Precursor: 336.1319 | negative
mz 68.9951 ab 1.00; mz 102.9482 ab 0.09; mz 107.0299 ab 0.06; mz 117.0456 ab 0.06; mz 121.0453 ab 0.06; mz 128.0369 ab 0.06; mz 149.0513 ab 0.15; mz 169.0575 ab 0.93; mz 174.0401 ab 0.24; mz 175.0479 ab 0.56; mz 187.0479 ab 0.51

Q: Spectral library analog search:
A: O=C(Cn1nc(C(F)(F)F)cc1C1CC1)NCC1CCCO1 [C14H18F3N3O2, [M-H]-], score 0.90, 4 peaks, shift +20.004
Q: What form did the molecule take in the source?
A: [M-H]-
Q: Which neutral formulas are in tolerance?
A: C17H18F3N3O (-3.0 ppm), C17H24ClN3S (+3.6 ppm), C9H20ClN9O3 (+4.2 ppm); 24 CHNOPSFCl formulas within 5 ppm
Q: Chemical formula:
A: C17H18F3N3O
Q: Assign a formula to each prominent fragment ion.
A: 187.0479 C8H6F3N2-; 175.0479 C7H6F3N2-; 174.0401 C7H5F3N2-; 169.0575 C8H7F2N2-; 149.0513 C8H6FN2-; 128.0369 C8H4N2-; 117.0456 C7H5N2-; 68.9951 CF3-
Q: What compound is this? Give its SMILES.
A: CC(NC(=O)Cn1nc(C(F)(F)F)cc1C1CC1)c1ccccc1
Q: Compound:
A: 2-[5-cyclopropyl-3-(trifluoromethyl)-1H-pyrazol-1-yl]-N-(1-phenylethyl)acetamide
Q: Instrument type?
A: Orbitrap ID-X
Q: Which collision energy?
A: 60% (normalized)
